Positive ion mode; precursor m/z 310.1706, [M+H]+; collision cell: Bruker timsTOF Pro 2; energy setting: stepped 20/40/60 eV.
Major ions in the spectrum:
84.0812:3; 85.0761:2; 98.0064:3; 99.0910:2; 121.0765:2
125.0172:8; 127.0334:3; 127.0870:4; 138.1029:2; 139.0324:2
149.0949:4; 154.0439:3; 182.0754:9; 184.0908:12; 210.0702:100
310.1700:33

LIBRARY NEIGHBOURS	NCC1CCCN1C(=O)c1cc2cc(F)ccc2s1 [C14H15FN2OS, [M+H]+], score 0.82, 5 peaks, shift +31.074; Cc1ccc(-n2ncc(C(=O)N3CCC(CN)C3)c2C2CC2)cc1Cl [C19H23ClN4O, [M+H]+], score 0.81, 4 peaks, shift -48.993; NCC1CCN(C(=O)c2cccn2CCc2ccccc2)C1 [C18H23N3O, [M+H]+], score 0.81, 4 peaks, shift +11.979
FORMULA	C14H23N5OS
DIAGNOSTIC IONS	84.0812 = tetrahydropyridinium (piperidine type)
GROUPS	amide; secondary amine; tertiary amine; piperidine; piperazine; thiazole
SMILES	CN1CCN(c2ncc(C(=O)NC3CCCNC3)s2)CC1
